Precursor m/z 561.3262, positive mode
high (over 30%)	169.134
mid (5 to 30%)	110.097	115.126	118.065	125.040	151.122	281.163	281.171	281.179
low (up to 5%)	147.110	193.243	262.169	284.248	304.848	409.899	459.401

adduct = [2M+H]+
formula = C15H21FN2O2
smiles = CNCC1CCN(C(=O)CCOc2ccccc2F)C1
instrument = Bruker timsTOF Pro 2
collision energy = 60 eV
ccs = 224.7
